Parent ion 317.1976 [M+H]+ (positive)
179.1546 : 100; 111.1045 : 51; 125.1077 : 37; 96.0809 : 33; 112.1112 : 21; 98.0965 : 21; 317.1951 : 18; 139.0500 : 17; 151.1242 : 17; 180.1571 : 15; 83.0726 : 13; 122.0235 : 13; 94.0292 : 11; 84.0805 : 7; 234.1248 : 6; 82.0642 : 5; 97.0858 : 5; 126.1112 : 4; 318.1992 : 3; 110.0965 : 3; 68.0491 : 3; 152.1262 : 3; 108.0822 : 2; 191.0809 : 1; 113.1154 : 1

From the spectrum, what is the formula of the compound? C17H24N4O2
Loss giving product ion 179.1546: C6H6N2O2
Characteristic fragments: 84.0805 = tetrahydropyridinium (piperidine type)
Structural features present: amide; tertiary amine; nitrile; pyridine; piperidine
Best-matching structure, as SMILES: CC(C)(C#N)CCN1CCC(Oc2ccnc(C(N)=O)c2)CC1
What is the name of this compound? 4-{[1-(3-cyano-3,3-dimethylpropyl)piperidin-4-yl]oxy}pyridine-2-carboxamide
Instrument: Bruker timsTOF Pro 2
Energy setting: 40 eV
CCS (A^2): 185.5
